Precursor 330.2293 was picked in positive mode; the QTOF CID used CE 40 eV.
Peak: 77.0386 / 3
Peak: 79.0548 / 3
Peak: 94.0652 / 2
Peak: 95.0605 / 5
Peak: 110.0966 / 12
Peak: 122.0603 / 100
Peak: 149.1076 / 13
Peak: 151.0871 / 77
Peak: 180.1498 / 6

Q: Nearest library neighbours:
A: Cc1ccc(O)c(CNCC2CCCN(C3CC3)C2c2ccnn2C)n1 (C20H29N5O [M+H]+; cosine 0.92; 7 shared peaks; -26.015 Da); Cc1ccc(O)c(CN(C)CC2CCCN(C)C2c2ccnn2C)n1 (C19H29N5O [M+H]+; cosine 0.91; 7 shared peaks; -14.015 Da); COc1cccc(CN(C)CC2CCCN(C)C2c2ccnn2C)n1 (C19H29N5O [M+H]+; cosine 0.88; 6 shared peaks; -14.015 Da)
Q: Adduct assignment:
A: [M+H]+
Q: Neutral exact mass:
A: 329.2216
Q: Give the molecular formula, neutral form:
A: C18H27N5O
Q: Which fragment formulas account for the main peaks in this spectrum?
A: 180.1498 C10H18N3+; 151.0871 C8H11N2O+; 149.1076 C9H13N2+; 122.0603 C7H8NO+; 110.0966 C7H12N+; 95.0605 C5H7N2+; 79.0548 C6H7+; 77.0386 C6H5+
Q: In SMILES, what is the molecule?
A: COc1cccc(CNCC2CCCN(C)C2c2ccnn2C)n1
